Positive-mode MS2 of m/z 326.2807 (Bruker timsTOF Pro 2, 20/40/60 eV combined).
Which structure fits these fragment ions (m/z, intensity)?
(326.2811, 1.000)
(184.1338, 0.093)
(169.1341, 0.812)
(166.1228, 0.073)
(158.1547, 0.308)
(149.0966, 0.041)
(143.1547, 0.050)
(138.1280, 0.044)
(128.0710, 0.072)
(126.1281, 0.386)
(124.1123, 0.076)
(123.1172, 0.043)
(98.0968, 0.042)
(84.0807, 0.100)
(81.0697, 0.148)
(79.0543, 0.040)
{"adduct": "[M+H]+", "neutral_mass": "325.2729", "precursor_ion": "C18H36N3O2+", "fragments": "169.1341 C9H17N2O+, 158.1547 C9H20NO+, 126.1281 C8H16N+, 84.0807 C5H10N+, 81.0697 C6H9+", "diagnostic_ions": "84.0807 = tetrahydropyridinium (piperidine type)", "formula": "C18H35N3O2", "rdbe": "3", "smiles": "CCCN1CCC(NC(=O)N2CCCC2(CO)CC(C)C)CC1"}
